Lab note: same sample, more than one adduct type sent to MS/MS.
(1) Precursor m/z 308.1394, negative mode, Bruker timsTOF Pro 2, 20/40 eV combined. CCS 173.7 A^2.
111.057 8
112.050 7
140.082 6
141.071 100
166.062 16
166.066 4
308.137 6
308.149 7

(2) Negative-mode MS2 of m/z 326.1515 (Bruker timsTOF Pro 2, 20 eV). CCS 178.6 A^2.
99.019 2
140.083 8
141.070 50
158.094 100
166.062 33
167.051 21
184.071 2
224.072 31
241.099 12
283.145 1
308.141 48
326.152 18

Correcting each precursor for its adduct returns 327.1572 from 308.1394 as [M-H-H2O]-; 327.1588 from 326.1515 as [M-H]-.
1. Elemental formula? C18H21N3O3
2. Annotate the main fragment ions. from the [M-H]- precursor, 308.141 C18H18N3O2-; 224.072 C14H10NO2-; 166.062 C7H8N3O2-; 158.094 C6H12N3O2-; 141.070 C11H9-
3. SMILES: CCN(CC(N)=O)C(=O)CNC(=O)Cc1cccc2ccccc12
4. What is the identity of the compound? N-(carbamoylmethyl)-N-ethyl-2-[2-(naphthalen-1-yl)acetamido]acetamide
